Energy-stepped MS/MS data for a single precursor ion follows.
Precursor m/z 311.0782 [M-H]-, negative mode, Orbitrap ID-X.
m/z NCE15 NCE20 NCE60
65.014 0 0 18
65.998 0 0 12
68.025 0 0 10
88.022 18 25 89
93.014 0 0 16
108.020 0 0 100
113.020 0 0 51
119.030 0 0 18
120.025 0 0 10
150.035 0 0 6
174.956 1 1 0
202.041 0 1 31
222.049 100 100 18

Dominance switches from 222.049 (C10H6F2N3O-) to 108.020 (C4H2N3O-) across the collision energy range.
fragments	222.049 C10H6F2N3O-; 113.020 C6H3F2-; 108.020 C4H2N3O-; 93.014 C6H2F-; 88.022 C3H6NS-; 68.025 C2H2N3-; 65.014 C3HN2-
formula	C13H14F2N4OS
smiles	CC(C(N)=S)C(O)(Cn1cncn1)c1cc(F)ccc1F
